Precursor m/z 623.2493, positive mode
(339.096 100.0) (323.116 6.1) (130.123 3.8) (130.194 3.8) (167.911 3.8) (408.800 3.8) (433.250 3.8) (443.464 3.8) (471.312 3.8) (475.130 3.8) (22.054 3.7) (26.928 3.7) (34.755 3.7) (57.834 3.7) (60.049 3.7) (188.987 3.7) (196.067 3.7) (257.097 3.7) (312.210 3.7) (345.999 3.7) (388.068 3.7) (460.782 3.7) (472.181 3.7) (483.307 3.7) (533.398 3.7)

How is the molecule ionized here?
[2M+Na]+
What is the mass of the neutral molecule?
300.1296
What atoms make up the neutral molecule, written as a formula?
C17H20N2OS
Annotated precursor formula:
C34H40N4NaO2S2+
Which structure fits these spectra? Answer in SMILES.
CC(C1CC1)N(CCC#N)C(=O)C1CSc2ccccc21
MS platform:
Bruker timsTOF Pro 2
Energy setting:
stepped 20/40/60 eV
Collision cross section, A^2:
250.6
